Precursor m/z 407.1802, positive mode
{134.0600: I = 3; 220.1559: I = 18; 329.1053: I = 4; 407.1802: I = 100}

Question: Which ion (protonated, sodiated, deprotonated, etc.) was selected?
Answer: [M+H]+
Question: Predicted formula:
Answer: C19H21F3N6O
Question: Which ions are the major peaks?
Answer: 220.1559 C11H18N5+
Question: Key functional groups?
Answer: urea, benzene ring, piperazine, trifluoromethyl
Question: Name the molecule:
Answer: 4-{3-METHYL-2H,3H-IMIDAZO[1,2-C]PYRIMIDIN-7-YL}-N-[4-(TRIFLUOROMETHYL)PHENYL]PIPERAZINE-1-CARBOXAMIDE
Question: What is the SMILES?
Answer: CC1CN=C2C=C(N3CCN(C(=O)Nc4ccc(C(F)(F)F)cc4)CC3)N=CN21
Question: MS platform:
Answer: Orbitrap ID-X
Question: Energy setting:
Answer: NCE 20%
